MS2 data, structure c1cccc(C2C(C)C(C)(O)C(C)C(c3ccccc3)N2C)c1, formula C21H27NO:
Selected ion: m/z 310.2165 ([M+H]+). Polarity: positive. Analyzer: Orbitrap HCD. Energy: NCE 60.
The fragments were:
tall [> 30 %]: [120.0803 [C8H10N+]]
medium [5–30 %]: [42.0337 [C2H4N+],43.0177 [C2H3O+],91.0538 [C7H7+],105.0694 [C8H9+],117.0694 [C9H9+]]
short [≤ 5 %]: [131.0851 [C10H11+],143.0850 [C11H11+]]
